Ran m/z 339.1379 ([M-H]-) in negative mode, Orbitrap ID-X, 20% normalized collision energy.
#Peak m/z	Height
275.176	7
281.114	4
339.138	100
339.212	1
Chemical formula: C16H24N2O4S. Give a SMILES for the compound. CC(C)NS(=O)(=O)c1ccc(C(=O)N2CCC(C)C(O)C2)cc1. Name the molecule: 4-(3-hydroxy-4-methylpiperidine-1-carbonyl)-N-(propan-2-yl)benzene-1-sulfonamide.
